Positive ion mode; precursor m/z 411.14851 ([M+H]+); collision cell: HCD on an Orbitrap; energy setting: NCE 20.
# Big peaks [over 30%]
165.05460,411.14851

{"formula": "C21H22N4O3S", "rdbe": "13", "smiles": "COc1cccc(C(=O)N2CCN(c3ccc(-c4cccs4)nn3)CC2)c1OC"}
